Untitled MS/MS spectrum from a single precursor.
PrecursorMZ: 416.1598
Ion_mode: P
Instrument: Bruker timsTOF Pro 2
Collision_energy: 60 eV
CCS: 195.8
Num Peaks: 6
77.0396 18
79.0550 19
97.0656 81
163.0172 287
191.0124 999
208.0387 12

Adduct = [M+H]+
Formula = C19H21F4N3O3
Smiles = CC(C)c1noc(C(NC(=O)c2cc(C(F)(F)F)ccc2F)C2CCOCC2)n1
